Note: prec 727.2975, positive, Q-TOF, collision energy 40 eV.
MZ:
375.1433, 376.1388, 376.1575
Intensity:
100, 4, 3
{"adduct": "[2M+Na]+", "neutral_mass": "352.1535", "formula": "C19H20N4O3", "fragments": "375.1433 C19H20N4NaO3+", "smiles": "n1(-c2ccccc2)cc(C2OCCC2C(=O)NCc2ncoc2C)cn1", "name": "(2S,3S)-N-[(5-methyl-1,3-oxazol-4-yl)methyl]-2-(1-phenyl-1H-pyrazol-4-yl)oxolane-3-carboxamide"}
